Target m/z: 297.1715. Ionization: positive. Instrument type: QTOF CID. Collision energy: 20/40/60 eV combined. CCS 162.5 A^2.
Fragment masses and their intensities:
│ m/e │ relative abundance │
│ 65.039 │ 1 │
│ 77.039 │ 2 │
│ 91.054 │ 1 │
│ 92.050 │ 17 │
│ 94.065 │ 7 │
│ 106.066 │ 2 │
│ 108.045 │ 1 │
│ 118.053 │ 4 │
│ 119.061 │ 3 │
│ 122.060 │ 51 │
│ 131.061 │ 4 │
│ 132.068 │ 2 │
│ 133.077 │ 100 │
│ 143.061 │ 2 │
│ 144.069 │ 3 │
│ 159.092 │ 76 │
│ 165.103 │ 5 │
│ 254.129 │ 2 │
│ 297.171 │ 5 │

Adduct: [M+H]+
Neutral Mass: 296.1637
Precursor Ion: C17H21N4O+
Fragments: 159.092 C10H11N2+, 133.077 C8H9N2+, 122.060 C7H8NO+, 94.065 C6H8N+, 92.050 C6H6N+
Formula: C17H20N4O
Rdbe: 10
Groups: methoxy; secondary amine; benzene ring; pyridine; imidazole
Smiles: COc1ccc(CNC(C)c2nc3ccccc3n2C)cn1
Name: [(6-methoxypyridin-3-yl)methyl][1-(1-methyl-1H-1,3-benzodiazol-2-yl)ethyl]amine
